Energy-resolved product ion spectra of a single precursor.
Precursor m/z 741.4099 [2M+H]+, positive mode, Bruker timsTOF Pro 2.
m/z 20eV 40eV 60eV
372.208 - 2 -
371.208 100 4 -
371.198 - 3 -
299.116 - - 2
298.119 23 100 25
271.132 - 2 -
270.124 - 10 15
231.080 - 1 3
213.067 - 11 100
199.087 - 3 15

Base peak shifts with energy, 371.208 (C20H27N4O3+) first, then 213.067 (C12H9N2O2+) at the top of the ramp.
MS2 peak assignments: 371.208 C20H27N4O3+, 298.119 C16H16N3O3+, 270.124 C15H16N3O2+, 213.067 C12H9N2O2+. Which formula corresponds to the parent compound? C20H26N4O3. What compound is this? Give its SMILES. CCN(CC(=O)NC(C)(C)C)C(=O)c1ccc2c(=O)n3c(nc2c1)CCC3.
